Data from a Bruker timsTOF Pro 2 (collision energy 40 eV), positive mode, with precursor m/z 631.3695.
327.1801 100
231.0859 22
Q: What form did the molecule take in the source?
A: [2M+Na]+
Q: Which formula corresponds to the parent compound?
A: C16H24N4O2
Q: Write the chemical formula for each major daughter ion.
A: 327.1801 C16H24N4NaO2+, 231.0859 C9H12N4NaO2+
Q: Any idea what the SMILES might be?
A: CC1(C)CN(C(=O)c2cn(C3CCOCC3)nn2)C1C1CC1
